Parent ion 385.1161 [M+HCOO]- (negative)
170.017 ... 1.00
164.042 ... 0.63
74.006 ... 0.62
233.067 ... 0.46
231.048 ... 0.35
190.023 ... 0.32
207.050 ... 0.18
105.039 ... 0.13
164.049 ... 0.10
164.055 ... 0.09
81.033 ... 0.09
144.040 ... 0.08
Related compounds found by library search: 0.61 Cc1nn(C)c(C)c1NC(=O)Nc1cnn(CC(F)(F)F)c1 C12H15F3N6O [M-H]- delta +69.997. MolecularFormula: C12H19F3N4O2S. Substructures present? urea; pyrazole; trifluoromethyl. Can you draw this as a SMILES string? CC(C)(C)S(=O)CCNC(=O)Nc1cnn(CC(F)(F)F)c1. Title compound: 3-[2-(2-methylpropane-2-sulfinyl)ethyl]-1-[1-(2,2,2-trifluoroethyl)-1H-pyrazol-4-yl]urea. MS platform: Bruker timsTOF Pro 2. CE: 40 eV. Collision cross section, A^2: 190.3.
